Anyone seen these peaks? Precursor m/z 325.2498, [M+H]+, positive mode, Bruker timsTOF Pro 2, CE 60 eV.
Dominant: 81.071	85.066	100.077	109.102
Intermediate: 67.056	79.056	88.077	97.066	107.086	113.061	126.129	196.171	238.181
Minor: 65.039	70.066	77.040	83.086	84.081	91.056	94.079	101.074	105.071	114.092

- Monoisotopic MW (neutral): 324.2413
- Best-matching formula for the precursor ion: C18H33N2O3+
- Label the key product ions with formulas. 196.171 C12H22NO+; 126.129 C8H16N+; 109.102 C8H13+; 100.077 C5H10NO+; 88.077 C4H10NO+; 85.066 C5H9O+; 81.071 C6H9+; 67.056 C5H7+
- Any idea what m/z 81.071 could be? C6H9+
- Interpret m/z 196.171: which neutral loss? C6H11NO2
- Signature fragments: 100.077 = methylene-morpholinium
- Top-ranked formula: C18H32N2O3
- Double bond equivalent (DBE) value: 4
- Which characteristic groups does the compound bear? amide, tertiary amine, morpholine
- Tentative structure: O=C(NCC1(CN2CCOCC2)CCCCC1)C1CCOCC1
